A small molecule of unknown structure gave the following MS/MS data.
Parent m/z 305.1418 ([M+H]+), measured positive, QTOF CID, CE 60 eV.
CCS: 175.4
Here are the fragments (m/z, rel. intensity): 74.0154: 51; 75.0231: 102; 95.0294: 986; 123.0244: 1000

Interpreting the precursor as [M+H]+ gives M = 305.1418 - 1.0073, i.e. 304.1345 Da.
formula_candidates=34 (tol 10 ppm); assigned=C15H17FN4O2; error=+3.2 ppm; rdbe=9
Fragment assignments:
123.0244 C7H4FO+, loss of C8H14N4O
95.0294 C6H4F+, loss of C9H14N4O2
75.0231 C6H3+, loss of C9H15FN4O2
Spectrum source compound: Cc1noc(CN2CCN(C(=O)c3ccc(F)cc3)CC2)n1, C15H17FN4O2.
